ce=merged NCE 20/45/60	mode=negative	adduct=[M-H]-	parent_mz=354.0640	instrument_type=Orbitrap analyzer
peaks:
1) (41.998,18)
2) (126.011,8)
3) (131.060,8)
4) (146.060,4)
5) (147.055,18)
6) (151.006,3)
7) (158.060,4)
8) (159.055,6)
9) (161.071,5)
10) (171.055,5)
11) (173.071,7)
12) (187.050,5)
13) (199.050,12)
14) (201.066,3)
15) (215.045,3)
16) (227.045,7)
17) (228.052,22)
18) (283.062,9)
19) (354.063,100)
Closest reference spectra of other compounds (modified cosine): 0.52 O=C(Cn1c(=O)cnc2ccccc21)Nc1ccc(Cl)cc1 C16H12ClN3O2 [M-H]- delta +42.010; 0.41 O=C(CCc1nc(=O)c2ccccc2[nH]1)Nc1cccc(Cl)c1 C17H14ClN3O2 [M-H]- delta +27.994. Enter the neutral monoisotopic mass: 355.0724. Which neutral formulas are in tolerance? C12H15F2NO9 (-0.6 ppm), C19H9N5O3 (+2.1 ppm), C18H14ClN3O3 (-3.1 ppm), C11H19ClN3O6P (+3.6 ppm); 55 CHNOPSFCl formulas within 5 ppm. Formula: C18H14ClN3O3. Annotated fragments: 283.062 C16H12ClN2O-; 199.050 C11H7N2O2-; 147.055 C8H7N2O-; 126.011 C6H5ClN-; 41.998 CNO-. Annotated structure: Cc1cc(C)c2c3c(oc2n1)C(=O)N(c1cccc(Cl)c1)CC(=O)N3.
